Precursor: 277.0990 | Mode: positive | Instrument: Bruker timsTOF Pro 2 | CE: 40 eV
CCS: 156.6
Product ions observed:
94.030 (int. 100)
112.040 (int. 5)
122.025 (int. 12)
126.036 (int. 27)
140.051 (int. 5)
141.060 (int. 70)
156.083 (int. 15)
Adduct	[M+H]+
Formula	C14H13FN2O3
Fragments	156.083 C8H11FNO+; 141.060 C7H8FNO+; 140.051 C7H7FNO+
Smiles	c1cc(N(C)C(=O)c2ncccc2O)cc(F)c1OC
